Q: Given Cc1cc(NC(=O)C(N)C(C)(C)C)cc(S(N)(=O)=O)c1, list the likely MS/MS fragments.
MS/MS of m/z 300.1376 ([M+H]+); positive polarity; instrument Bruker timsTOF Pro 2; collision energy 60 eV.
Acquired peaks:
strong (>30%): 86.0974 [C5H12N+]
medium (5-30%): 69.0709 [C5H9+] 70.0663 [C4H8N+] 71.0737 [C4H9N+]
